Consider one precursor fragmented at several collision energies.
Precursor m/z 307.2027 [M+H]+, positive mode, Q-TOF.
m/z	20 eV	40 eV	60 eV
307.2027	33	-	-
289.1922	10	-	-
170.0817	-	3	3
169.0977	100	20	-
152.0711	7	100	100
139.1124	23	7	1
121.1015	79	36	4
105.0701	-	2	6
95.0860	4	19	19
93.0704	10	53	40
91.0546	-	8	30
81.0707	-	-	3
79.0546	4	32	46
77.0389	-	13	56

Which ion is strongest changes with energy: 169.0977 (C8H13N2O2+) at the low end, 152.0711 (C8H10NO2+) at the high end.
Can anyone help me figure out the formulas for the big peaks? 169.0977 C8H13N2O2+; 152.0711 C8H10NO2+; 139.1124 C9H15O+; 121.1015 C9H13+; 95.0860 C7H11+; 93.0704 C7H9+; 91.0546 C7H7+; 79.0546 C6H7+. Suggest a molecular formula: C17H26N2O3. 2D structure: CC(C)(C)c1cc(C(=O)NC2CCOC23CCCCC3)no1. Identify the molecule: 5-tert-butyl-N-{1-oxaspiro[4.5]decan-4-yl}-1,2-oxazole-3-carboxamide.
